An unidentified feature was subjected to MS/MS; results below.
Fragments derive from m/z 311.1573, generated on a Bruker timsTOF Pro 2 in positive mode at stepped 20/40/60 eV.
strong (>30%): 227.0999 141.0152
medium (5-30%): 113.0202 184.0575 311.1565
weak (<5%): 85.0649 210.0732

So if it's [M+H]+, the molecule itself is 311.1573 - 1.0073 = 310.1500 Da.
Accurate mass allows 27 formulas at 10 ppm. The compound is C16H20F2N2O2 (+2.4 ppm, 7 rings plus double bonds).
Explaining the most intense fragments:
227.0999 C11H13F2N2O+, loss of C5H8O
184.0575 C9H8F2NO+, loss of C7H13NO
141.0152 C7H3F2O+, loss of C9H18N2O
113.0202 C6H3F2+, loss of C10H18N2O2
Substructures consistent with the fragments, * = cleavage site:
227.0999 *N1CCN(C(=O)c2ccc(F)cc2F)CC1
141.0152 *C(=O)c1ccc(F)cc1F
113.0202 *c1ccc(F)cc1F
The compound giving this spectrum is 1-[4-(2,4-difluorobenzoyl)piperazin-1-yl]-2-methylbutan-1-one, C16H20F2N2O2, SMILES CCC(C)C(=O)N1CCN(C(=O)c2ccc(F)cc2F)CC1.
